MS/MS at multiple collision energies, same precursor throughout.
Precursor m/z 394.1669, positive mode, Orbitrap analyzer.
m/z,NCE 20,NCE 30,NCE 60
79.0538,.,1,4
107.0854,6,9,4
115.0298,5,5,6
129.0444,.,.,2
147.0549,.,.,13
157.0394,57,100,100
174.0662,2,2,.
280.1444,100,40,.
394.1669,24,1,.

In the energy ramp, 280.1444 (C17H18N3O+) starts as the base peak and 157.0394 (C9H5N2O+) ends as it.
Adduct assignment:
[M+H]+
Exercise: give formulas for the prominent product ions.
280.1444 C17H18N3O+; 157.0394 C9H5N2O+; 147.0549 C8H7N2O+
Q: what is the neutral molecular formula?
C21H20FN5O2
Please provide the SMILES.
O=C(c1ccc2nccnc2c1)N1CC2CCCC2(COc2ncc(F)cn2)C1
